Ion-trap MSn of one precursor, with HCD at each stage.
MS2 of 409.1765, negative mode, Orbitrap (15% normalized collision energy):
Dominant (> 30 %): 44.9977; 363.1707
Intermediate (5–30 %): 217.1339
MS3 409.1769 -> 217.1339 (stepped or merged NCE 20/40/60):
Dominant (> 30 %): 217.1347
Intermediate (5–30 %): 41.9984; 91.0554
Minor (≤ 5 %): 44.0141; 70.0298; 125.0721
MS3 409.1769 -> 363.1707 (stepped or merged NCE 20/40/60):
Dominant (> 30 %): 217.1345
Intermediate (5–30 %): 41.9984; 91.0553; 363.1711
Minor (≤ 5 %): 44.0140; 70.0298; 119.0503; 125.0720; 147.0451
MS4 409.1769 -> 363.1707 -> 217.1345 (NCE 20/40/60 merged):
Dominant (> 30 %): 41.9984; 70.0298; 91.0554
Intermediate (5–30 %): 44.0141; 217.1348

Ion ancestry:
C23H25N2O5- -(C10H8O4)-> C13H17N2O-
C23H25N2O5- -(CH2O2)-> C22H23N2O3- -(C9H6O2)-> C13H17N2O-
How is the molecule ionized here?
[M+HCOO]-
Give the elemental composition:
C22H24N2O3
Output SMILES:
Cc1ccccc1C(=O)NC1CCN(C(=O)C2COc3ccccc32)CC1
